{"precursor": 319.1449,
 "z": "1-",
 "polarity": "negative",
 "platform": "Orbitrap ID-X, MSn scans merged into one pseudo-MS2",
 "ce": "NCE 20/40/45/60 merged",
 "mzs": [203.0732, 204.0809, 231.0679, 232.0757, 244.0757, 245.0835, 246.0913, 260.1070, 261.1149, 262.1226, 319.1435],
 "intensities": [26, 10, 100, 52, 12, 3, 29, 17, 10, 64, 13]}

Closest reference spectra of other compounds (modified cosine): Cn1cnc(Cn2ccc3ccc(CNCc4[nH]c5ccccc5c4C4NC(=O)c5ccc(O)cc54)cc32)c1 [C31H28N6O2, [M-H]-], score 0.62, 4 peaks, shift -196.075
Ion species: [M-H]-
Determine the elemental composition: C20H20N2O2
Functional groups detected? lactam; methoxy; benzene ring; indole
SMILES: COc1cccc(-c2[nH]c3ccccc3c2C2CCC(=O)N2C)c1
